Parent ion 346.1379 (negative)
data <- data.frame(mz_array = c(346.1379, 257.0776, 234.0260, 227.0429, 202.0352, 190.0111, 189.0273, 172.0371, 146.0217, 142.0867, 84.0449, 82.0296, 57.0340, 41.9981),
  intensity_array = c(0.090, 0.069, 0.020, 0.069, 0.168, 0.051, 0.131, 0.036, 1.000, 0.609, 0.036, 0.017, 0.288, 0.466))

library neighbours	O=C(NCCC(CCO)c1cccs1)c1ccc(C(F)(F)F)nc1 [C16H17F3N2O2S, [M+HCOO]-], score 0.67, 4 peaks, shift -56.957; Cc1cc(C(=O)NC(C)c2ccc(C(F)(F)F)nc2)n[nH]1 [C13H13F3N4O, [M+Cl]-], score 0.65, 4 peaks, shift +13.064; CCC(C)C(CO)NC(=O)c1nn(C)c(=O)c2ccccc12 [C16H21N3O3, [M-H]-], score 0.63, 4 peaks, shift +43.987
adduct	[M-H]-
candidate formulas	C13H17N9O3 (-0.7 ppm), C15H20F3N3O3 (-1.4 ppm), C16H24F2NO3P (-2.9 ppm), C12H21N5O7 (+3.1 ppm), C10H18FN9O4 (-4.0 ppm); 30 CHNOPSFCl formulas within 5 ppm
formula	C15H20F3N3O3
smiles	CC1COCC(CO)(CNC(=O)c2ccnc(C(F)(F)F)c2)N1C
instrument	Orbitrap ID-X
collision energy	45% (normalized)
